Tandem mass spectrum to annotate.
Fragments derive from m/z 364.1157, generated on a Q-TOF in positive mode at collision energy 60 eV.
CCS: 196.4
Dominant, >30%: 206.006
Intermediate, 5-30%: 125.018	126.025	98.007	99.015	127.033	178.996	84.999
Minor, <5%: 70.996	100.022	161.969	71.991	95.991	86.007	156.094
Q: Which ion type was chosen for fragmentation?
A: [M+H]+
Q: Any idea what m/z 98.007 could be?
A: C4H4NS+
Q: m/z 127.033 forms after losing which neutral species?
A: C12H15NO2S
Q: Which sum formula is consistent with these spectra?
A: C17H21N3O2S2
Q: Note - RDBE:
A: 9
Q: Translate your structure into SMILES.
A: Cc1cc(C)cc(C2=CCN(c3nc(C)c(S(N)(=O)=O)s3)CC2)c1
Q: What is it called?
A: 2-[4-(3,5-dimethylphenyl)-1,2,3,6-tetrahydropyridin-1-yl]-4-methyl-1,3-thiazole-5-sulfonamide
